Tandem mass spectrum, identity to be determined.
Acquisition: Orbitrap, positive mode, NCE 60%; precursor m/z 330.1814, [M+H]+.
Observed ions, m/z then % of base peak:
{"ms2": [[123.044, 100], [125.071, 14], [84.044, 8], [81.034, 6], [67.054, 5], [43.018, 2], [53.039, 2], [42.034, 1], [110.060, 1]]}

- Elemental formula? C18H23N3O3
- Elucidated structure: Cc1cc(OC2CCN(C(=O)c3cc(C)oc3C)CC2)nc(C)n1
